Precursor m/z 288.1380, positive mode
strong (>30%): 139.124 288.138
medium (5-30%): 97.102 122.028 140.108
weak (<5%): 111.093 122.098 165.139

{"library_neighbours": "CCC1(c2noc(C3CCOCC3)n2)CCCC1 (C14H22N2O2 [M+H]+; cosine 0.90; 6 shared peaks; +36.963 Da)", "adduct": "[M+H]+", "formula": "C12H21N3O3S", "rdbe": "4", "smiles": "C1CC(C(C)(C)c2noc(C(C)NS(C)(=O)=O)n2)C1", "instrument": "Bruker timsTOF Pro 2", "collision_energy": "20 eV", "ccs": "162.6"}
